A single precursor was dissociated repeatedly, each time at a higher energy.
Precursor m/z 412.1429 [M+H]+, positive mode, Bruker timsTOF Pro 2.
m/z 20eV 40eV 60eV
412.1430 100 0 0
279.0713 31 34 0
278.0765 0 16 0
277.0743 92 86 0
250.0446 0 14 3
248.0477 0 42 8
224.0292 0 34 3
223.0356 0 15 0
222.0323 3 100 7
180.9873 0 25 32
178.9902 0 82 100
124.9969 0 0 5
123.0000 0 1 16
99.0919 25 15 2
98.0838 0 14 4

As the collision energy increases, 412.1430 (C22H23ClN3O3+) gives way to 178.9902 (C9H4ClO2+) as the dominant ion.
1. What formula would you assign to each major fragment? 277.0743 C14H14ClN2O2+; 248.0477 C13H11ClNO2+; 222.0323 C11H9ClNO2+; 178.9902 C9H4ClO2+; 123.0000 C7H4Cl+; 99.0919 C5H11N2+; 98.0838 C5H10N2+
2. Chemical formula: C22H22ClN3O3
3. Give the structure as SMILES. Cc1ccc(NC(=O)CN2CCN(C(=O)c3cc4cc(Cl)ccc4o3)CC2)cc1
